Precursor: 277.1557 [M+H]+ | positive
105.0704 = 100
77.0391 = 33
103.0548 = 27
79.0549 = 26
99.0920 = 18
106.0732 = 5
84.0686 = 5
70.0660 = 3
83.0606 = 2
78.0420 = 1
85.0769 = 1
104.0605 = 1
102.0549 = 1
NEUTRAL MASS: 276.1474
CANDIDATE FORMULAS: C8H20N8OS (+1.3 ppm), C14H25ClO3 (-2.9 ppm), C15H20N2O3 (+3.7 ppm), C8H17FN8O2 (+9.3 ppm); 14 CHNOPSFCl formulas within 10 ppm
FORMULA: C15H20N2O3
PRECURSOR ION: C15H21N2O3+
SMILES: c1(C)ccccc1CC(=O)N1CCN(CC(=O)O)CC1
INSTRUMENT: Bruker timsTOF Pro 2
COLLISION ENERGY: 60 eV
